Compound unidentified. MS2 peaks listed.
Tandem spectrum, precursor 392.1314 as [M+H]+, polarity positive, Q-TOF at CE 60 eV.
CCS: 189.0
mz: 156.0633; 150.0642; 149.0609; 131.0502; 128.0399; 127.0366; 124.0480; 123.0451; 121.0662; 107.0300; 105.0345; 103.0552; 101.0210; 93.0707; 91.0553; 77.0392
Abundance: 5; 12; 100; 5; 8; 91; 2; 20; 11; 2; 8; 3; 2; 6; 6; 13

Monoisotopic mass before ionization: 391.1231. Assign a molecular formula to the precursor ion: C20H20F2NO5+. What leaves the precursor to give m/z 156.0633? C12H12O5. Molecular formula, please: C20H19F2NO5. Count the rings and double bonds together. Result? 11. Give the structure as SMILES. O=C(O)CCN(Cc1cccc(F)c1F)C(=O)Cc1ccc2c(c1)OCCO2.
